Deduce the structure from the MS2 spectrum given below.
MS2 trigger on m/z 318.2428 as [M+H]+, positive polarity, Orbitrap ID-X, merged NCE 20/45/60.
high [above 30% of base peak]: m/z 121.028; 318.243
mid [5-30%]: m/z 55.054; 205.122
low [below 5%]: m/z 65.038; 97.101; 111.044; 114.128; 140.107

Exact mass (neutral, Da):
317.2355
Dominant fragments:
205.122 C13H17O2+, 140.107 C8H14NO+, 121.028 C7H5O2+, 97.101 C7H13+, 55.054 C4H7+
Label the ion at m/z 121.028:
C7H5O2+
From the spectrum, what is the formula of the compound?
C20H31NO2
What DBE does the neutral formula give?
6
Functional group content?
amide, benzene ring, piperidine
Propose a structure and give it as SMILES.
CCCCCCOc1ccc(C(=O)N2CC(C)CC(C)C2)cc1
